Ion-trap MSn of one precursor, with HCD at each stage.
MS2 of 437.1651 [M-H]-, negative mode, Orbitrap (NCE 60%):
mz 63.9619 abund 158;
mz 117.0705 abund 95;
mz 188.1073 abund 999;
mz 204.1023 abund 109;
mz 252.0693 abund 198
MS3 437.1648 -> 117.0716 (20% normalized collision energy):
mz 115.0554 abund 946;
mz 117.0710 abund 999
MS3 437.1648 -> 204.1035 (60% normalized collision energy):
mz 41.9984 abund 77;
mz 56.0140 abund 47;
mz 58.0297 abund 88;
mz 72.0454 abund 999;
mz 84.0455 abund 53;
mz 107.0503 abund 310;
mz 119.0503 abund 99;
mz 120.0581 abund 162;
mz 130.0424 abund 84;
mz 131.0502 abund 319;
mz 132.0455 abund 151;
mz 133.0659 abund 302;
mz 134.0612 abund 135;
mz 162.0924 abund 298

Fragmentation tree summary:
C23H25N4O3S- -(C14H16N4O3S)-> C9H9-
FORMULA	C23H26N4O3S
SMILES	CC(=O)N1CCc2ccc(S(=O)(=O)Nc3cc(-c4cc(C)cc(C)c4)[nH]n3)cc2CC1
